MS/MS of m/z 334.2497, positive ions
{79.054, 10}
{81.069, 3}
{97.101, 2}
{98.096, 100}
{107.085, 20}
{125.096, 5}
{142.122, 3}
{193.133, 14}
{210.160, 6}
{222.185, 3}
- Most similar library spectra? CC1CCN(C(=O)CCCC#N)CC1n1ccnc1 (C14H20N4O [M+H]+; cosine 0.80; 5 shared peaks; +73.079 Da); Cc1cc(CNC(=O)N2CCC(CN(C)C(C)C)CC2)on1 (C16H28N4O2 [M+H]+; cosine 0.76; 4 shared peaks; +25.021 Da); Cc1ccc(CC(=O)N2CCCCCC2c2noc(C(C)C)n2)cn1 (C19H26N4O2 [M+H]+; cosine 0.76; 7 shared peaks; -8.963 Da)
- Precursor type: [M+H]+
- Proposed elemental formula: C19H31N3O2
- SMILES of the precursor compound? CC(C)c1noc(C2(NC(=O)CCC3CCCC3)CCCCC2)n1
- Instrument: Orbitrap ID-X
- Energy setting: 30% (normalized)
